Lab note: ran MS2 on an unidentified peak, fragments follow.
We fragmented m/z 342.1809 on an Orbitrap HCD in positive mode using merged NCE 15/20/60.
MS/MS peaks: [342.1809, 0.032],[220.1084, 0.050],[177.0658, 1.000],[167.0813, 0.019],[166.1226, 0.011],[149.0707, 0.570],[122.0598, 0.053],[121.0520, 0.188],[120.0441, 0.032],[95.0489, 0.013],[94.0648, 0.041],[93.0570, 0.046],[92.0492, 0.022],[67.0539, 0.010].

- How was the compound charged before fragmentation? [M+H]+
- Which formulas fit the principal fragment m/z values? 220.1084 C11H14N3O2+; 177.0658 C9H9N2O2+; 149.0707 C8H9N2O+; 121.0520 C7H7NO+; 120.0441 C7H6NO+
- m/z 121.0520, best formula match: C7H7NO+
- From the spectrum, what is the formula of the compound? C19H23N3O3
- Which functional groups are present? amide, benzene ring
- Which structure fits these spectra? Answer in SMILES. Cc1cc(C)cc(OCCNC(=O)Cn2nc(C3CC3)ccc2=O)c1
